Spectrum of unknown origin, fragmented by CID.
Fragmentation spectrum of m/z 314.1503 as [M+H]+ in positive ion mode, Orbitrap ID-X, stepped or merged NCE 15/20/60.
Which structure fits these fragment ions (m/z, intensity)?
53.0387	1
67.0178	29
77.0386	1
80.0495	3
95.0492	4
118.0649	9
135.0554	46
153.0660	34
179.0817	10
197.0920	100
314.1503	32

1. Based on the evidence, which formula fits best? C17H19N3O3
2. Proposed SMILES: CC1Cc2c(C(=O)N3Cc4ccccc4CO3)n[nH]c2C(C)O1
